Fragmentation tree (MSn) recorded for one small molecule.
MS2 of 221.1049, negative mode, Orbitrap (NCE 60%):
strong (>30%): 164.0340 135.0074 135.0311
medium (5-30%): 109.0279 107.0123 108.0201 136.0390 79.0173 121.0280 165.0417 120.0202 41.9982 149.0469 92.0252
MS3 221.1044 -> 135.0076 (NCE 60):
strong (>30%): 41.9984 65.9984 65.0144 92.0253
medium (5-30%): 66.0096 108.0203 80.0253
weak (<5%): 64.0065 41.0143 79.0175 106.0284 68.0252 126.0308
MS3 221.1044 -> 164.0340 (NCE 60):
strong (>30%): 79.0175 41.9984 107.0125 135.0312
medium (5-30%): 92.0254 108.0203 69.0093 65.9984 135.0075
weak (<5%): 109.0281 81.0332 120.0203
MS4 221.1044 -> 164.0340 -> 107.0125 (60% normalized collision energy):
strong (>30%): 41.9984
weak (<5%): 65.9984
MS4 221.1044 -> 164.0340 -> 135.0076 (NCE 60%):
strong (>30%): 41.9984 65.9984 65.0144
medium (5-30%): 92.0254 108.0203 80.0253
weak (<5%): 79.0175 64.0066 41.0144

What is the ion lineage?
C10H13N4O2- -(C5H12N)-> C5HN3O2-
C10H13N4O2- -(C4H9)-> C6H4N4O2- -(C2H3NO)-> C4HN3O-
C10H13N4O2- -(C4H9)-> C6H4N4O2- -(CH3N)-> C5HN3O2-
Which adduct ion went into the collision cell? [M-H]-
Determine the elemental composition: C10H14N4O2
Superclass/class: Purines and purine derivatives
Which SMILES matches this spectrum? CC(C)Cn1c(=O)n(C)c(=O)c2[nH]cnc21
Annotated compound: 3-Isobutyl-1-methylxanthine
